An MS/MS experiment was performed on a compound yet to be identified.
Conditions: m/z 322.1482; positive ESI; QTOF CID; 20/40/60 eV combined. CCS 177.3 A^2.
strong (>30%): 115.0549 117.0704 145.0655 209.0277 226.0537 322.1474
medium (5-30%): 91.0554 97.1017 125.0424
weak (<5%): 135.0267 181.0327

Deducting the [M+H]+ adduct from the precursor gives 322.1482 - 1.0073 = 321.1409 Da.
10 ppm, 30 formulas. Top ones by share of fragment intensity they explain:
C7H19ClF3N9 +1.6 ppm, 80%
C17H23NO3S +3.3 ppm, 92%
C18H16FN5 +6.1 ppm, 75%
Result: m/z 125.0424 explained (C7H9S+, C17H23NO3S); not explained (C7H19ClF3N9).
Chosen: C17H23NO3S. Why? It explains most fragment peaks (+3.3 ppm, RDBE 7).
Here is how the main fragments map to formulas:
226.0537 C10H12NO3S+, loss of C7H12
209.0277 C10H9O3S+, loss of C7H15N
145.0655 C10H9O+, loss of C7H15NO2S
117.0704 C9H9+, loss of C8H15NO3S
115.0549 C9H7+, loss of C8H17NO3S
These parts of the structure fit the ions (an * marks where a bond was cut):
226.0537 *NC(=O)C1Cc2cc(C)ccc2S1(=O)=O
209.0277 *C(=O)C1Cc2cc(C)ccc2S1(=O)=O
Output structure CCC1(CNC(=O)C2Cc3cc(C)ccc3S2(=O)=O)CCC1, formula C17H23NO3S.
